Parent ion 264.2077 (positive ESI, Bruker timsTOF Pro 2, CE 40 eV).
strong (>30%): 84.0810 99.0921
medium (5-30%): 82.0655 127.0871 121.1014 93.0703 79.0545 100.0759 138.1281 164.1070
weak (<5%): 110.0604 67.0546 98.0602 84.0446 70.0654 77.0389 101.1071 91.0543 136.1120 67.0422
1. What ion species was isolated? [M+H]+
2. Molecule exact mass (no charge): 263.1998
3. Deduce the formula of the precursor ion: C15H26N3O+
4. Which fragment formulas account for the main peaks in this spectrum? 127.0871 C6H11N2O+; 121.1014 C9H13+; 100.0759 C5H10NO+; 99.0921 C5H11N2+; 93.0703 C7H9+; 84.0810 C5H10N+; 82.0655 C5H8N+; 79.0545 C6H7+
5. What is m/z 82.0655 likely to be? C5H8N+
6. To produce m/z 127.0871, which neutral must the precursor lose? C9H15N
7. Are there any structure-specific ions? 84.0810 = tetrahydropyridinium (piperidine type)
8. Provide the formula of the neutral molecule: C15H25N3O
9. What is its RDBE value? 5
10. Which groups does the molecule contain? primary amine, urea, piperidine
11. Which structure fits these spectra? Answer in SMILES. NC1CCCN(C(=O)NCC2CC3C=CC2CC3)C1
